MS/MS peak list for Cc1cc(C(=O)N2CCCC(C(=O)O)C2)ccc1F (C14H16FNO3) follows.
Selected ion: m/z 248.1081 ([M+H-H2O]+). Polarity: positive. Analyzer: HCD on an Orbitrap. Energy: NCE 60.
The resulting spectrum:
S (above 30% of base peak): m/z 109.0444 [C7H6F+] 137.0394 [C8H6FO+]
M (5-30%): m/z 83.0287 115.0538 117.0699 127.0545
